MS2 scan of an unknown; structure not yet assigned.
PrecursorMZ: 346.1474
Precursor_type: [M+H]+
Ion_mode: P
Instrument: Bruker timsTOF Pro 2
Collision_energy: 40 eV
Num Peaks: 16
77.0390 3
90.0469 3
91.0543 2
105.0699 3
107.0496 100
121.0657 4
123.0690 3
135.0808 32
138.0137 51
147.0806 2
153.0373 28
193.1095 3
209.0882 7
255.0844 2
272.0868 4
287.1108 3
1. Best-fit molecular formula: C19H23NO3S
2. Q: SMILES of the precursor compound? c1(C(C)(C)C(=O)N(C)Cc2ccc(S(C)=O)cc2)ccc(O)cc1
